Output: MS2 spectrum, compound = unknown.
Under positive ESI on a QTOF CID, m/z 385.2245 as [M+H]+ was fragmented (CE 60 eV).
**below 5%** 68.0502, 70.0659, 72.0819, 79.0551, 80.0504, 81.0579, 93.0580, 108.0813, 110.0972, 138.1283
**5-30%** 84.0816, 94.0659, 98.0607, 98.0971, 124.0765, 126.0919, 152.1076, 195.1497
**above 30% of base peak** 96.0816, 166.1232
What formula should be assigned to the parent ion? C21H29N4O3+. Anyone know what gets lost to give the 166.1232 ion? C11H13N3O2. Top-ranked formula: C21H28N4O3. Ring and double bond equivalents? 10. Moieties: amide; methoxy; tertiary amine; benzene ring; piperidine; pyrrolidine. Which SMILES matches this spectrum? COc1cc(-c2noc(CN3CCC(C(=O)N4CCCC4)CC3)n2)ccc1C. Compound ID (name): 1-{[3-(3-methoxy-4-methylphenyl)-1,2,4-oxadiazol-5-yl]methyl}-4-(pyrrolidine-1-carbonyl)piperidine.
